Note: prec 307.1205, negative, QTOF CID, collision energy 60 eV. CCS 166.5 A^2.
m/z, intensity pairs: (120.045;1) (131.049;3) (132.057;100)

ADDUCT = [M-H]-
CANDIDATE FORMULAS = C17H16N4O2 (+1.5 ppm), C12H19F3N4S (-1.5 ppm), C11H18F2N4O4 (-6.0 ppm); 35 CHNOPSFCl formulas within 10 ppm
FORMULA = C17H16N4O2
PRECURSOR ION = C17H15N4O2-
FRAGMENTS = 132.057 C7H6N3-, 131.049 C9H7O-
SMILES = NC(=O)c1ccc(CCC(=O)Nc2nc3ccccc3[nH]2)cc1
NAME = 4-{2-[(1H-1,3-benzodiazol-2-yl)carbamoyl]ethyl}benzamide
